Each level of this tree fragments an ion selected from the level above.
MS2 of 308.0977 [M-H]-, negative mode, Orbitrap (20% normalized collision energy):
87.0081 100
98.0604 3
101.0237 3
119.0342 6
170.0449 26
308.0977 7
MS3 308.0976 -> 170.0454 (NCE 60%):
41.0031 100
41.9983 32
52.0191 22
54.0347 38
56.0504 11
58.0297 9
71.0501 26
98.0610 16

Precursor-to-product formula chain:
C11H18NO9- -(C4H10O5)-> C7H8NO4-
Formula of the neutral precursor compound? C11H19NO9. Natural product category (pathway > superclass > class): Carbohydrates > Aminosugars and aminoglycosides > Aminosugars. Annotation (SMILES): CC(=O)NC1C(O)CC(O)(C(=O)O)OC1C(O)C(O)CO. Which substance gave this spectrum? N-acetylneuraminic acid. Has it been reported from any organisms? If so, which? Homo sapiens.
